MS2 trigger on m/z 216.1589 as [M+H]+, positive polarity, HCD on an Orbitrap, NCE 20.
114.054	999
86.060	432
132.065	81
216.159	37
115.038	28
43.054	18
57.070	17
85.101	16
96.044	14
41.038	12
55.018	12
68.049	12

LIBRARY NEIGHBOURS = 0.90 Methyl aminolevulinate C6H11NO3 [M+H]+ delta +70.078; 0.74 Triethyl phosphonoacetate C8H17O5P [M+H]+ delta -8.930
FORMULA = C11H21NO3
RDBE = 2
NAME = Hexaminolevulinate
SMILES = C(CCC)CCOC(=O)CCC(=O)CN
